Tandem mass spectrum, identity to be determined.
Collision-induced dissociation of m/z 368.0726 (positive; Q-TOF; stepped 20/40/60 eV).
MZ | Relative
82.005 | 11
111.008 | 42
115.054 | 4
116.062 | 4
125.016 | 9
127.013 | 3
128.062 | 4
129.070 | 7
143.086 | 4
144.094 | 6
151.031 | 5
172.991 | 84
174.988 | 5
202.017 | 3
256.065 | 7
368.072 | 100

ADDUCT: [M+H]+
FORMULA: C17H18ClNO4S
SMILES: C1CN(C(=O)c2ccc(S(C)(=O)=O)o2)CCC1c1ccc(Cl)cc1
